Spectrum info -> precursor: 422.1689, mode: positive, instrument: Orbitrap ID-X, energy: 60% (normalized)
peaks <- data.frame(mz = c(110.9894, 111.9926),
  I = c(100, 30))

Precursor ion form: [M+Na]+. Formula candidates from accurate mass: C21H25N3O5 (+0.6 ppm), C14H31ClN5O4P (-1.4 ppm), C14H22FN9O4 (+4.5 ppm); 41 CHNOPSFCl formulas within 5 ppm. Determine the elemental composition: C21H25N3O5. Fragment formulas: 111.9926 C6HNaO+. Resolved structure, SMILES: COc1cccc(NC(=O)Nc2ccc3c(c2)N(C)C(=O)C(C)(C)CO3)c1OC.
